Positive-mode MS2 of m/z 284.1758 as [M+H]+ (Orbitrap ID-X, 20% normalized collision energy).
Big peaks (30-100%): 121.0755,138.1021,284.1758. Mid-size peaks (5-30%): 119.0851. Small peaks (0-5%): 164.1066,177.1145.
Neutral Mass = 283.1685
Candidate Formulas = C17H21N3O (+0.2 ppm), C7H19F2N9O (+1.6 ppm), C14H22FN3O2 (-3.8 ppm), C12H21F4N3 (+4.8 ppm); 6 CHNOPSFCl formulas within 5 ppm
Formula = C17H21N3O
Groups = amide, benzene ring, pyrazole
Smiles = CCc1cccc(CC(=O)NC2CCc3[nH]ncc3C2)c1
